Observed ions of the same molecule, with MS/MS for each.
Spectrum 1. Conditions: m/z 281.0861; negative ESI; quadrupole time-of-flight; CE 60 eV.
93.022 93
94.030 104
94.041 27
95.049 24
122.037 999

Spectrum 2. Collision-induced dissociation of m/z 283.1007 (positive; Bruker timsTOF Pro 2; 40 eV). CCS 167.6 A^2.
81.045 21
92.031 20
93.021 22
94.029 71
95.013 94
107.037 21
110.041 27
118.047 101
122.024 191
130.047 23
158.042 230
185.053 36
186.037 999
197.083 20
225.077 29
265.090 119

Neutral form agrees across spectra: 282.0934 from 281.0861 as [M-H]-; 282.0934 from 283.1007 as [M+H]+.
{"formula": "C12H12F2N4O2", "fragments": "from the [M-H]- precursor, 94.030 C5H4NO-", "smiles": "Cc1cnc(NC(=O)c2ccc(OCC(F)F)nc2)[nH]1", "name": "6-(2,2-difluoroethoxy)-N-(5-methyl-1H-imidazol-2-yl)pyridine-3-carboxamide"}
